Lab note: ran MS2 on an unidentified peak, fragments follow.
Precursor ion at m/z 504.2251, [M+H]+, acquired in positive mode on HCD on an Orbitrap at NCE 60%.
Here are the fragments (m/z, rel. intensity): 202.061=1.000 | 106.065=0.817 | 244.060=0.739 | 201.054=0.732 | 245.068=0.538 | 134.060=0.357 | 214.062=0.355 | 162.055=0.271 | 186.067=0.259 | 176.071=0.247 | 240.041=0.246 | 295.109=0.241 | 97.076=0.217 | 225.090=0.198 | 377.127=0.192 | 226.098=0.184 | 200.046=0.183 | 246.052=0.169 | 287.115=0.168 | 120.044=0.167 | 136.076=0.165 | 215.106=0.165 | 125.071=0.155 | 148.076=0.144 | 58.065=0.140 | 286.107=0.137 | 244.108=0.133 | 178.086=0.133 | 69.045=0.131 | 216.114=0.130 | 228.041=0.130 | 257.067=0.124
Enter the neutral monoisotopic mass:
503.2169
Write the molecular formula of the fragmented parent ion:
C27H30N5O5+
Main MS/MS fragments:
287.115 C14H15N4O3+, 202.061 C10H8N3O2+, 200.046 C10H6N3O2+, 176.071 C10H10NO2+, 162.055 C9H8NO2+, 134.060 C8H8NO+, 120.044 C7H6NO+, 106.065 C7H8N+
What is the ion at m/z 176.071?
C10H10NO2+
Which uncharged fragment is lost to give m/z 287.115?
C13H15NO2
Which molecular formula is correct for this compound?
C27H29N5O5
Sum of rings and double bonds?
16
Class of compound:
Carbonyl compounds
Identify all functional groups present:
amide; ketone; benzene ring; imidazole; pyrimidine
Molecular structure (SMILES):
CCCn1c(=O)c2[nH]c(-c3ccc(OCC(=O)Nc4ccc(C(C)=O)cc4)cc3)nc2n(CCC)c1=O
